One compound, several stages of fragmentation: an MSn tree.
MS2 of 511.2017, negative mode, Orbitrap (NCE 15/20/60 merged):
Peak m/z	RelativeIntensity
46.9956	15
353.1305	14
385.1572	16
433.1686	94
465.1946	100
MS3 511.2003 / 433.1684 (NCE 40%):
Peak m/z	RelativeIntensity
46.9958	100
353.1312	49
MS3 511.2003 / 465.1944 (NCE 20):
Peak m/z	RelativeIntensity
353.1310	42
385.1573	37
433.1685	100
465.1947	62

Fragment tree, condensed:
C26H31N4O5S-, minus C2H6O3 gives C24H25N4O2S-
C26H31N4O5S-, minus CH2O2 gives C25H29N4O3S-
1. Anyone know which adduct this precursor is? [M+HCOO]-
2. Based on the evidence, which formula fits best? C25H30N4O3S
3. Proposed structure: COC(=O)C(CCSC)NC(=O)c1ccc(CNCc2cnc[nH]2)cc1-c1ccccc1C
